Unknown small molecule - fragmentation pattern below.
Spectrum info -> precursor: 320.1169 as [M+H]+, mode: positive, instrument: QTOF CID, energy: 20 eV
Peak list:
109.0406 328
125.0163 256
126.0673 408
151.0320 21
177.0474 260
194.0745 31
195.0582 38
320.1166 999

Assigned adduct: [M+H]+. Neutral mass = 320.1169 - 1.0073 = 319.1096 Da.
Mass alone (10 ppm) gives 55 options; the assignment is C16H18ClN3O2, error +2.7 ppm, RDBE 9.
Identify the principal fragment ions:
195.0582 C11H12ClO+, loss of C5H7N3O
194.0745 C11H13ClN+, loss of C5H6N2O2
177.0474 C11H10Cl+, loss of C5H9N3O2
126.0673 C5H8N3O+, loss of C11H11ClO
125.0163 C7H6Cl+, loss of C9H13N3O2; chlorobenzyl
Suggested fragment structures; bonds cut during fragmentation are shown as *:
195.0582 *C1(Cc2ccc(Cl)cc2)CCOC1
126.0673 *NC(=O)c1cc(C)n[nH]1
125.0163 *Cc1ccc(Cl)cc1
Structure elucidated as Cc1cc(C(=O)NC2(Cc3ccc(Cl)cc3)CCOC2)[nH]n1; its formula is C16H18ClN3O2.
